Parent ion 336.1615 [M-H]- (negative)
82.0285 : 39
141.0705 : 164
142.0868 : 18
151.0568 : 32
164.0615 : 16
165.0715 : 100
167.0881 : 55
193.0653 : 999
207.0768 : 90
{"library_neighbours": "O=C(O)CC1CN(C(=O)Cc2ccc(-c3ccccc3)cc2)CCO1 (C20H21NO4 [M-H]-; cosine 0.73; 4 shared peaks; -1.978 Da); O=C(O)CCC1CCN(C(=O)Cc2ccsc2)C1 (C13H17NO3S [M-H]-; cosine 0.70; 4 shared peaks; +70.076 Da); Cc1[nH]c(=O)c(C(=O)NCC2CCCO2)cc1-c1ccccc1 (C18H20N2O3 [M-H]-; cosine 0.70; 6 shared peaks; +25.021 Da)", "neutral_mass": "337.1678", "formula": "C21H23NO3", "fragments": "193.0653 C14H9O-; 167.0881 C13H11-; 165.0715 C13H9-; 141.0705 C11H9-; 82.0285 C4H4NO-", "smiles": "CC1CN(C(=O)C2CC2c2ccc3ccccc3c2)CC1CC(=O)O", "name": "rac-2-[(3R,4R)-4-methyl-1-[2-(naphthalen-2-yl)cyclopropanecarbonyl]pyrrolidin-3-yl]acetic acid", "instrument": "Bruker timsTOF Pro 2", "collision_energy": "60 eV", "ccs": "208.7"}
